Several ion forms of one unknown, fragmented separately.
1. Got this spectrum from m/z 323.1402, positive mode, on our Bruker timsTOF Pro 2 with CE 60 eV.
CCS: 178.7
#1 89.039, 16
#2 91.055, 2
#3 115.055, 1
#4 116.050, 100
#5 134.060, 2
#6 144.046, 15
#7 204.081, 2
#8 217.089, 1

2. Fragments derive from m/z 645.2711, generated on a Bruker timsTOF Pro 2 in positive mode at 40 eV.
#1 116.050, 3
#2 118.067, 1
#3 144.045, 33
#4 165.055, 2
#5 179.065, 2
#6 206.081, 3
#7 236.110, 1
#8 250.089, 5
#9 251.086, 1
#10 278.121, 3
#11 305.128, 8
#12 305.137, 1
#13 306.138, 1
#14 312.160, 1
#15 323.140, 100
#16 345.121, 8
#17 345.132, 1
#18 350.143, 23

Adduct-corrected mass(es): 322.1329 from 323.1402 as [M+H]+; 322.1319 from 645.2711 as [2M+H]+.
Q: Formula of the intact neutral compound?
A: C19H18N2O3
Q: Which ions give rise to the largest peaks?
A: from the [M+H]+ precursor, 144.046 C9H6NO+; 116.050 C8H6N+; 89.039 C7H5+
Q: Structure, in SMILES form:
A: c1(C(=O)N2CCOC(c3cccc(O)c3)C2)cccc2[nH]ccc12
